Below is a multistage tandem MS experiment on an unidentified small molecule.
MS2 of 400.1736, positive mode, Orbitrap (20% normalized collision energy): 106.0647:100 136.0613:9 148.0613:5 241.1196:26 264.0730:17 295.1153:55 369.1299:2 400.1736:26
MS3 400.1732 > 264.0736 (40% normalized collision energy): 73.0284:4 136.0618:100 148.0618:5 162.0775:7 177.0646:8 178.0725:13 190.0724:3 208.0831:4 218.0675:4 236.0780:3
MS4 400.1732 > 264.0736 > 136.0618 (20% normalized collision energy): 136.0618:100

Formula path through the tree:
C18H22N7O4+ -(C8H12N2)-> C10H10N5O4+ -(C5H4O4)-> C5H6N5+
Q: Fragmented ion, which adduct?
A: [M+H]+
Q: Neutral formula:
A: C18H21N7O4
Q: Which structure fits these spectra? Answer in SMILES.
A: CNC(=O)C1OC(n2cnc3c(NCc4ccc(N)cc4)ncnc32)C(O)C1O
Q: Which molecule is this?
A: Ab-meca
